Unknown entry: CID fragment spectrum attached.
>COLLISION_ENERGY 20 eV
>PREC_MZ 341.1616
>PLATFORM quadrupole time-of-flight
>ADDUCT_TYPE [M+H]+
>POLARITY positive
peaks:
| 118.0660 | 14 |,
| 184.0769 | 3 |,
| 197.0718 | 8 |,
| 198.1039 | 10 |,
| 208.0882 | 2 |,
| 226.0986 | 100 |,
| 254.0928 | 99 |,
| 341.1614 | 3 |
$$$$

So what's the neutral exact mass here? 340.1535. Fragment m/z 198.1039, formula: C12H12N3+. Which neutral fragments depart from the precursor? C4H9NO (morpholine) to 254.0928. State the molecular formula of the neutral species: C18H20N4O3. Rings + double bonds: 11. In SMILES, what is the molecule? C1CN(Cc2ccccc2NCc2nc(-c3ccoc3)no2)CCO1.
